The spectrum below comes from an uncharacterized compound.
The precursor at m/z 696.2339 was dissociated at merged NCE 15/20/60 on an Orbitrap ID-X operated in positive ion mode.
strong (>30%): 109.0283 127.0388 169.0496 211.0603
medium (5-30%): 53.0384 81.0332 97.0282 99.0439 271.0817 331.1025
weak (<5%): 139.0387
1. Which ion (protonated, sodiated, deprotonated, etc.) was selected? [M+NH4]+
2. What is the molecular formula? C28H38O19
3. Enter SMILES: O=C(C)OC1C(COC(C)=O)OC(COC(C)=O)(OC2OC(COC(C)=O)C(OC(C)=O)C(OC(C)=O)C2OC(C)=O)C1OC(C)=O
4. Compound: Sucrose octaacetate
